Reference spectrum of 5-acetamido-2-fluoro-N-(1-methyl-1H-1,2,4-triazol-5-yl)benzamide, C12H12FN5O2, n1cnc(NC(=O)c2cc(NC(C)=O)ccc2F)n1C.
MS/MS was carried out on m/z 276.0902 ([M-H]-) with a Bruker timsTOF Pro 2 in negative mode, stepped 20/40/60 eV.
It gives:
82.0299 21
90.0348 14 (C6H4N-)
110.0417 20 (C6H5FN-)
132.0459 54 (C8H6NO-)
152.0523 35 (C8H7FNO-)
172.0523 12
200.0468 27
256.0842 100 (C12H10N5O2-)
Collision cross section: 165.1
